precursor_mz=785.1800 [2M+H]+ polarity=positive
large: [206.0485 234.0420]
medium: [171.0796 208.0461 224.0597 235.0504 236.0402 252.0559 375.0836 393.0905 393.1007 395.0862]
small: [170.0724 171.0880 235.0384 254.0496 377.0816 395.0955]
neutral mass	392.0852
formula	C18H15ClF2N4O2
groups	amide, methoxy, benzene ring, pyridine, pyrazole, aryl fluoride, aryl chloride
smiles	COc1cc(F)c(NC(=O)c2nc(-n3nc(C)cc3C)ccc2Cl)cc1F
instrument	Bruker timsTOF Pro 2
collision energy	60 eV
